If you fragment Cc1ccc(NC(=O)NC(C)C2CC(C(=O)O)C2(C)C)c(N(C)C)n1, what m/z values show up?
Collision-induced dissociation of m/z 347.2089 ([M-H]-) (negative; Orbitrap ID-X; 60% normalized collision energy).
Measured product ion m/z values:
m/z 41.998 Th / 5 (CNO-); 71.013 Th / 10 (C3H3O2-); 99.045 Th / 8 (C5H7O2-); 111.019 Th / 4; 135.080 Th / 5 (C7H9N3-); 150.103 Th / 4 (C8H12N3-); 170.118 Th / 100 (C9H16NO2-)
